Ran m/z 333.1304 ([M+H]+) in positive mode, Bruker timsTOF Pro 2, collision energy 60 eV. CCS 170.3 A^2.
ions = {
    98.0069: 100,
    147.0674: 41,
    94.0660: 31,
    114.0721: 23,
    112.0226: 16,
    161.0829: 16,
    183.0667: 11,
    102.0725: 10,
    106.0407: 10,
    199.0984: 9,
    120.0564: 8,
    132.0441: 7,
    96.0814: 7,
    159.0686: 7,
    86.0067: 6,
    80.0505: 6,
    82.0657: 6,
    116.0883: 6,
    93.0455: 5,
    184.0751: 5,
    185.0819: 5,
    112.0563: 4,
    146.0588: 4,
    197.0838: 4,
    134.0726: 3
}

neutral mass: 332.1219
candidate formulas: C15H17FN6S (+3.6 ppm), C13H20F4O5 (-4.7 ppm), C10H24N2O8S (-6.7 ppm), C13H27Cl2FN2S (-7.5 ppm), C12H13FN10O (-8.0 ppm); 68 CHNOPSFCl formulas within 10 ppm
formula: C15H17FN6S
rdbe: 10
smiles: CN(CC1CC(F)CN1Cc1nccs1)c1nccnc1C#N
